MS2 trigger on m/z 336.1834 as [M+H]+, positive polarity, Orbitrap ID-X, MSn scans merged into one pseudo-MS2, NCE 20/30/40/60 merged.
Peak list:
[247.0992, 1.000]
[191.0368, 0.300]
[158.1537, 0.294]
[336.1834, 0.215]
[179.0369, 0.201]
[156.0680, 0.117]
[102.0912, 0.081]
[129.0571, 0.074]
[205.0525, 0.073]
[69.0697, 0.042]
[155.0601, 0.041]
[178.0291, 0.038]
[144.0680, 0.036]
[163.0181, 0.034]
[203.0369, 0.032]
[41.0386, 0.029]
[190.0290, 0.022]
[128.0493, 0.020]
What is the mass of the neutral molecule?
335.1764
Which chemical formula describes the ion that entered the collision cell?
C18H27ClN3O+
Fragment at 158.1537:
C9H20NO+
Which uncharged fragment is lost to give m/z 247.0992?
C4H11NO
Which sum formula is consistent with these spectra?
C18H26ClN3O
Chemical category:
Quinolines and derivatives / Aminoquinolines and derivatives
Substructures:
alcohol, tertiary amine, benzene ring, pyridine, aryl chloride
Which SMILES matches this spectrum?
CCN(CCO)CCCC(C)Nc1ccnc2cc(Cl)ccc12
Name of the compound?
Hydroxychloroquine
